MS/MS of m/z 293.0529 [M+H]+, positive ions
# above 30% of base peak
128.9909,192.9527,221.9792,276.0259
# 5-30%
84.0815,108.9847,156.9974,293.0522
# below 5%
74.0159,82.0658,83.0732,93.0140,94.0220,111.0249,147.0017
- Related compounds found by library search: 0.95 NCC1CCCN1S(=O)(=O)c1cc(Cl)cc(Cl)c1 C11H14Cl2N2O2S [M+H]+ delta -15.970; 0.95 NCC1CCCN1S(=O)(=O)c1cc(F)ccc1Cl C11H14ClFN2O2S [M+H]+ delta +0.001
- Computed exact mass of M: 292.0449
- MolecularFormula: C11H14ClFN2O2S
- Main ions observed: 276.0259 C11H12ClFNO2S+; 192.9527 C6H3ClFO2S+; 128.9909 C6H3ClF+
- Please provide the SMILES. NCC1CCCN1S(=O)(=O)c1ccc(F)c(Cl)c1
- Instrument: Bruker timsTOF Pro 2
- Which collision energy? stepped 20/40/60 eV
- Collision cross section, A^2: 166.7
